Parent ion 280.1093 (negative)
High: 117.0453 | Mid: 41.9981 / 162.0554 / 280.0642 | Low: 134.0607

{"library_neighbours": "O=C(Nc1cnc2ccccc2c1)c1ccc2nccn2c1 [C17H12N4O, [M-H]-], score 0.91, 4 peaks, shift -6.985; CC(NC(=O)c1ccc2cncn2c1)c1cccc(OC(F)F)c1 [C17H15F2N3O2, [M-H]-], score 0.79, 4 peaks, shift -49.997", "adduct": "[M-H]-", "neutral_mass": "281.1164", "formula": "C16H15N3O2", "fragments": "162.0554 C9H8NO2-; 117.0453 C7H5N2-; 41.9981 CNO-", "smiles": "N#Cc1ccc(NC(=O)NCC(O)c2ccccc2)cc1", "instrument": "Orbitrap ID-X", "collision_energy": "20% (normalized)"}
